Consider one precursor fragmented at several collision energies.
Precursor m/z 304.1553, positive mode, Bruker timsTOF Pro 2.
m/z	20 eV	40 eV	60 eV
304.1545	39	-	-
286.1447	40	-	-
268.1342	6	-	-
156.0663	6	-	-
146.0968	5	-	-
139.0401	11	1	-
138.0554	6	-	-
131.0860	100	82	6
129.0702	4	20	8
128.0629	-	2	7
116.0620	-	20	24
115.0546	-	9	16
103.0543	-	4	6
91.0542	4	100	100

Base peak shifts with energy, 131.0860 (C10H11+) first, then 91.0542 (C7H7+) at the top of the ramp.
{"adduct": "[M+H]+", "fragments": "286.1447 C17H20NO3+; 139.0401 C7H7O3+; 131.0860 C10H11+; 129.0702 C10H9+; 116.0620 C9H8+; 115.0546 C9H7+; 91.0542 C7H7+", "formula": "C17H21NO4", "smiles": "O=C(NC1CC(c2ccccc2)C1)C1=CC(O)C(O)C(O)C1"}
